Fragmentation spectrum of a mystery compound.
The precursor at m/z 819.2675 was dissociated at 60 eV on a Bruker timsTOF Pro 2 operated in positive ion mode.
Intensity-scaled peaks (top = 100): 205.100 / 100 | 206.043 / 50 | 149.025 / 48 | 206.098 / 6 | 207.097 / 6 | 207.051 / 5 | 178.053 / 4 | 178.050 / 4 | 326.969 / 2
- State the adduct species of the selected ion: [2M+H]+
- Neutral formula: C18H23N3O6S
- In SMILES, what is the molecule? O=C(NCC(=O)N1CCN(C2CCS(=O)(=O)C2)CC1)c1ccc2c(c1)OCO2
